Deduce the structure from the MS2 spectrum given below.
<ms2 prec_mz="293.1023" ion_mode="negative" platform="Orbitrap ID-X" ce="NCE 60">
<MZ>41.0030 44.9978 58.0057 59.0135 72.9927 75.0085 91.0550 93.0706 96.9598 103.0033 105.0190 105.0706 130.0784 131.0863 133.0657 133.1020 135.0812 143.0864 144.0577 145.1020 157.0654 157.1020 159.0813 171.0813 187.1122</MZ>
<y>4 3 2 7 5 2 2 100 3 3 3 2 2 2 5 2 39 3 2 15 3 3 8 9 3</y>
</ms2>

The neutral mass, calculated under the [M-H]- assumption, is 293.1023 + 1.0073 = 294.1096 Da.
5 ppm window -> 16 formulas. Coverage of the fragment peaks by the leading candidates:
C9H19N4O5P +0.9 ppm, 96%
C16H19FO2S +2.0 ppm, 93%
C15H18O6 -2.6 ppm, 99%
C8H15FN6O5 +2.7 ppm, 99%
C6H17F3N6O2S +3.4 ppm, 92%
Rather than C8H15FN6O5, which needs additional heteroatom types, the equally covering C15H18O6 is selected (-2.6 ppm, RDBE 7).
MS2 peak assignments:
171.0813 C12H11O-, loss of C3H6O5
159.0813 C11H11O-, loss of C4H6O5
145.1020 C11H13-, loss of C4H4O6
135.0812 C9H11O-, loss of C6H6O5
93.0706 C7H9-, loss of C8H8O6
The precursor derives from Pentalenolactone O (C15H18O6), SMILES CC1=CC23C(COC(=O)C2(O)CO)C(C(=O)O)=CC3C1C.
Structural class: Prenol lipids / Terpene lactones
